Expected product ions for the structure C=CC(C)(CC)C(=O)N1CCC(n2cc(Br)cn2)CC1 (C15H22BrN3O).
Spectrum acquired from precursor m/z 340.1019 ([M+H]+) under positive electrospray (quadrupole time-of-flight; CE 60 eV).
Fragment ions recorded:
strong (>30%): 83.086
medium (5-30%): 146.956 84.082 82.066 65.040
weak (<5%): 109.090 80.050
